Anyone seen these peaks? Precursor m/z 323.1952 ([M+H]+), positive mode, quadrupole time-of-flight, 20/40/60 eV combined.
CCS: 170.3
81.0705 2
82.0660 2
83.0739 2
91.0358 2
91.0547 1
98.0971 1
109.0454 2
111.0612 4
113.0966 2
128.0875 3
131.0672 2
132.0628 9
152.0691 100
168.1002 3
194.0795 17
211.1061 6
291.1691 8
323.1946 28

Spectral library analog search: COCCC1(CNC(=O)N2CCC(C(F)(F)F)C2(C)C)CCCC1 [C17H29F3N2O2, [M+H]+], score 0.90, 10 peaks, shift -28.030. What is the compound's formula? C15H25F3N2O2. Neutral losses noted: CH4O (methanol) to 291.1691. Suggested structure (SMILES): COCCC1(CNC(=O)N2CCC(C(F)(F)F)C2(C)C)CC1.
